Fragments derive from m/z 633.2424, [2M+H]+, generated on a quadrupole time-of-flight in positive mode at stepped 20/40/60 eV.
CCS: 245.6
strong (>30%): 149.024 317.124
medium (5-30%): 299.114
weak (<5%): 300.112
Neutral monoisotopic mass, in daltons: 316.1172. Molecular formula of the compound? C15H16N4O4. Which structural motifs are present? carboxylic acid; amide; benzene ring; piperidine. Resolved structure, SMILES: O=C(O)c1ccc(C(=O)N2CCCC(c3nc(=O)[nH][nH]3)C2)cc1. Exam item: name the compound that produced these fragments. 4-[3-(5-oxo-2,5-dihydro-1H-1,2,4-triazol-3-yl)piperidine-1-carbonyl]benzoic acid.
